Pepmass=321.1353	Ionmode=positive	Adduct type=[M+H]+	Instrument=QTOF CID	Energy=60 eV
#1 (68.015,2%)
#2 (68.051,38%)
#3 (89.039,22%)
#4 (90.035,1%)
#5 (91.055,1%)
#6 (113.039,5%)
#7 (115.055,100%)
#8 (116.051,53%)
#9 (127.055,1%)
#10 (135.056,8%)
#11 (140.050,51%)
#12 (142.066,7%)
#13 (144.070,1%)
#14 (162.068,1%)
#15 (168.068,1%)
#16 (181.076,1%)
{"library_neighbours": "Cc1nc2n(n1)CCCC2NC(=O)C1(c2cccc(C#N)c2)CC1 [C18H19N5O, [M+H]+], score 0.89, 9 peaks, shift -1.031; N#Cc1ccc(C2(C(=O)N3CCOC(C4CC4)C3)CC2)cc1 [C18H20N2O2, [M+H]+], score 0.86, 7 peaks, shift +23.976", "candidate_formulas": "C10H18ClFN8O (+1.3 ppm), C18H16N4O2 (+2.2 ppm), C9H19F3N4O5 (-8.5 ppm), C16H15F3N4 (+9.8 ppm); 51 CHNOPSFCl formulas within 10 ppm", "formula": "C18H16N4O2", "fragments": "140.050 C10H6N+; 116.051 C8H6N+; 115.055 C9H7+", "smiles": "N#Cc1cccc(C2(NC(=O)c3cc(=O)[nH]c(C4CC4)n3)CC2)c1"}
